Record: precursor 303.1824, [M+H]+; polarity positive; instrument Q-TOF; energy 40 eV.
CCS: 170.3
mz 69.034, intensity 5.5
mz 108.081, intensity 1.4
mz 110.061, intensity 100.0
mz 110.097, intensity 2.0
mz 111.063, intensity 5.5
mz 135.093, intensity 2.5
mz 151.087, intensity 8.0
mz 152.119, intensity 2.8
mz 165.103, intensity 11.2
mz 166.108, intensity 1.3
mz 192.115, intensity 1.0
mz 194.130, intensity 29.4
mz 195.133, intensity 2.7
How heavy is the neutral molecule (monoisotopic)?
302.1743
Formulas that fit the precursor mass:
C14H27N2O3P (-2.7 ppm), C16H22N4O2 (+2.8 ppm), C15H27ClN2O2 (-3.3 ppm); 17 CHNOPSFCl formulas within 10 ppm
Composition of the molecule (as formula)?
C16H22N4O2
SMILES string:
Cc1nnc(C23CCCC2CN(Cc2nc(C)oc2C)C3)o1
